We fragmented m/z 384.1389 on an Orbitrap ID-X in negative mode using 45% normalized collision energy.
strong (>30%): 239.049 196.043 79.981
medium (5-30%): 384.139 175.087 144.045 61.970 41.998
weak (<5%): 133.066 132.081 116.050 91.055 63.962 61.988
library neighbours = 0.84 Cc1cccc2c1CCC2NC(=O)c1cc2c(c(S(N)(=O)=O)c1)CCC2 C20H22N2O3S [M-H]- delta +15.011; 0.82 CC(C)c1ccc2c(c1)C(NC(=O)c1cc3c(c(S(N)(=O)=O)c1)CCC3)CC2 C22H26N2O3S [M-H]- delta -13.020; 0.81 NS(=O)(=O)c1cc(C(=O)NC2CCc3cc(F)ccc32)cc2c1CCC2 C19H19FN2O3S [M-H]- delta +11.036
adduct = [M-H]-
candidate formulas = C20H23N3O3S (+0.4 ppm), C17H21F6NO2 (-3.8 ppm), C19H28ClNO3S (-4.3 ppm); 54 CHNOPSFCl formulas within 5 ppm
formula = C20H23N3O3S
fragments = 239.049 C10H11N2O3S-, 196.043 C9H10NO2S-, 79.981 H2NO2S-
diagnostic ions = 41.998 = cyanate
smiles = O=C(NC1CN(C)Cc2ccccc21)c1cc2c(c(S(N)(=O)=O)c1)CCC2
name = N-(2-methyl-1,2,3,4-tetrahydroisoquinolin-4-yl)-7-sulfamoyl-2,3-dihydro-1H-indene-5-carboxamide
